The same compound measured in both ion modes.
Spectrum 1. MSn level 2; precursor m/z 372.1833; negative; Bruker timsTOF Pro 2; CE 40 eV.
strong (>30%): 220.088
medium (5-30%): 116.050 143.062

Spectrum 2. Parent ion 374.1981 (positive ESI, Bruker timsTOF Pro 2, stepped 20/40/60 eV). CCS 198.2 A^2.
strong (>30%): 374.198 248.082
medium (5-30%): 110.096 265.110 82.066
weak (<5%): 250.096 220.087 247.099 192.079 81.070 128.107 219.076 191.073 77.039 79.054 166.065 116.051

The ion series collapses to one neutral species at 373.1906 from 372.1833 as [M-H]-, 373.1908 from 374.1981 as [M+H]+.
FORMULA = C22H23N5O
FRAGMENTS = from the [M+H]+ precursor, 265.110 C15H13N4O+, 250.096 C15H12N3O+, 248.082 C15H10N3O+, 110.096 C7H12N+, 82.066 C5H8N+
NAME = N-{1-azabicyclo[2.2.2]octan-3-yl}-1-phenyl-3-(pyridin-3-yl)-1H-pyrazole-4-carboxamide
SMILES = O=C(NC1CN2CCC1CC2)c1cn(-c2ccccc2)nc1-c1cccnc1
